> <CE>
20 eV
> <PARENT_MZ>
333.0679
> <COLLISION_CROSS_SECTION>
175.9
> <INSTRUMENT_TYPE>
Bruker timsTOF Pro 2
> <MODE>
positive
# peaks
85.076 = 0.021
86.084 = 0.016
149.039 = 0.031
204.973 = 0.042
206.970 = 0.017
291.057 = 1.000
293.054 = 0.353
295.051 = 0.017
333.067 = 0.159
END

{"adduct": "[M+H]+", "neutral_mass": "332.0598", "candidate_formulas": "C13H15Cl2FN4O (-0.2 ppm), C11H22ClO5PS (-2.4 ppm), C13H17ClN2O4S (+2.6 ppm), C15H8N8S (+4.1 ppm); 103 CHNOPSFCl formulas within 10 ppm", "formula": "C13H17ClN2O4S", "precursor_ion": "C13H18ClN2O4S+", "fragments": "291.057 C11H16ClN2O3S+; 204.973 C7H6ClO3S+", "rdbe": "6", "smiles": "COc1cc(S(=O)(=O)N2CCN(C(C)=O)CC2)ccc1Cl"}
